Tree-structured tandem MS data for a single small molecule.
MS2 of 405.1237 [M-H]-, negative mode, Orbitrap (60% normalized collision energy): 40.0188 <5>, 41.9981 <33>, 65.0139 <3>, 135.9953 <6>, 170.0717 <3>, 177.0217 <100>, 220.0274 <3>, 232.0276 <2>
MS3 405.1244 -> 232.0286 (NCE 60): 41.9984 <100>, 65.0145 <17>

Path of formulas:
C21H18ClN6O- -(C10H11N3)-> C11H7ClN3O-
{"formula": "C21H19ClN6O", "smiles": "O=C(c1cc(-c2ccc(Cl)cc2)n[nH]1)N1CCCC(c2nnc3ccccn23)C1"}
